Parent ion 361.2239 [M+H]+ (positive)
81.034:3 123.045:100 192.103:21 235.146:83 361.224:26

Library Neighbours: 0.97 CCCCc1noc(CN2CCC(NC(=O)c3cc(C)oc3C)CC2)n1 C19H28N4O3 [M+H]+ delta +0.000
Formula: C19H28N4O3
Smiles: Cc1cc(C(=O)NC2CCN(Cc3nc(C(C)(C)C)no3)CC2)c(C)o1
Instrument: Bruker timsTOF Pro 2
Collision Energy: stepped 20/40/60 eV
Ccs: 195.4
